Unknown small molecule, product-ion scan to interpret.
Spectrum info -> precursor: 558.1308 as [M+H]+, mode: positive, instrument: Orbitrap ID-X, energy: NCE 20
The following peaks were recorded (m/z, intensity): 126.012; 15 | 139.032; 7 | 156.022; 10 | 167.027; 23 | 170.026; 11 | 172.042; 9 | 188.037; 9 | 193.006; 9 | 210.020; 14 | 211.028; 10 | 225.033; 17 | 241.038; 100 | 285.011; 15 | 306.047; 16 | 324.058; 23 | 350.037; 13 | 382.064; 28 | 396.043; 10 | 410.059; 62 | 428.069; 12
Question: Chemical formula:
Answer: C21H27N5O9S2
Question: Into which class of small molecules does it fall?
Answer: Beta lactams
Question: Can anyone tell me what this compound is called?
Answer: cefpodoxime proxetil
Question: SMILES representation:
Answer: COCC1=C(C(=O)OC(C)OC(=O)OC(C)C)N2C(=O)C(NC(=O)C(=NOC)c3csc(N)n3)C2SC1
